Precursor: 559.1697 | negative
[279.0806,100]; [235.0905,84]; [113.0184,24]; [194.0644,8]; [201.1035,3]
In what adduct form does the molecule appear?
[2M-H]-
Chemical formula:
C13H16N2O3S
For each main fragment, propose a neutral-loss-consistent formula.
279.0806 C13H15N2O3S-; 235.0905 C12H15N2OS-; 113.0184 C4H5N2S-
Functional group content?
carboxylic acid, amide, thiazole
What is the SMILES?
O=C(O)c1csc(CNC(=O)C2CC3CCC2C3)n1
MS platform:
Bruker timsTOF Pro 2
Which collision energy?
20/40/60 eV combined
Collision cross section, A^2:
230.5
